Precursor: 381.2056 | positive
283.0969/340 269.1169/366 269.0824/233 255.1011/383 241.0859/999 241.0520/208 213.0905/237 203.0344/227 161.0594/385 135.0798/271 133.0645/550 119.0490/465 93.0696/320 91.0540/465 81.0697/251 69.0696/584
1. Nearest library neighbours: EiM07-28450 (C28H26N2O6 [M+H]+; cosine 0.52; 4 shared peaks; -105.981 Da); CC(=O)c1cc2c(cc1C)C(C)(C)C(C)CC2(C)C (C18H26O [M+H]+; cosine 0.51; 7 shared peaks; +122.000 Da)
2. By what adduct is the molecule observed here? [M+H]+
3. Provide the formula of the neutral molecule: C24H28O4
4. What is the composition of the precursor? C24H29O4+
5. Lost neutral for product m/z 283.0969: C7H14
6. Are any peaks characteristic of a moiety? 91.0540 = benzyl/tropylium
7. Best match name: Clausarin
8. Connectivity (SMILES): C=CC(C)(C)c1cc2c(O)c3c(c(C(C)(C)C=C)c2oc1=O)OC(C)(C)C=C3
9. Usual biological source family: Rutaceae
10. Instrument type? Orbitrap ID-X
11. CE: 60% (normalized)
